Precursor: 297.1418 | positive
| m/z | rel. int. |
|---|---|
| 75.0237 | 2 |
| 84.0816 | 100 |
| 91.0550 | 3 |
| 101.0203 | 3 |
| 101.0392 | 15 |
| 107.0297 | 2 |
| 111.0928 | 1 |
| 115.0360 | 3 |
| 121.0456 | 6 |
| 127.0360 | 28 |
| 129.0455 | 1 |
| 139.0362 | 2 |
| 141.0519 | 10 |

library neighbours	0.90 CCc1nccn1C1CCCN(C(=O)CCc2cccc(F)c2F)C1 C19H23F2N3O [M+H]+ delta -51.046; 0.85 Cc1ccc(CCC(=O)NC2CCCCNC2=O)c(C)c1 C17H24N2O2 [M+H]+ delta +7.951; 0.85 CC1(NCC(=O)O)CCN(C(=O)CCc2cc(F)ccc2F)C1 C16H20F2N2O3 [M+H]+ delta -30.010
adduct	[M+H]+
candidate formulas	C10H24N4O2S2 (+1.5 ppm), C15H18F2N2O2 (+3.0 ppm), C10H19ClF2N6 (+5.9 ppm), C10H16F4N6 (-9.2 ppm); 26 CHNOPSFCl formulas within 10 ppm
formula	C15H18F2N2O2
fragments	141.0519 C8H7F2+, 127.0360 C7H5F2+, 84.0816 C5H10N+
groups	amide, lactam, benzene ring, aryl fluoride
smiles	O=C(CCc1ccc(F)c(F)c1)NC1CCCCNC1=O
name	3-(3,4-difluorophenyl)-N-(2-oxoazepan-3-yl)propanamide
instrument	Bruker timsTOF Pro 2
collision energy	60 eV
ccs	160.7
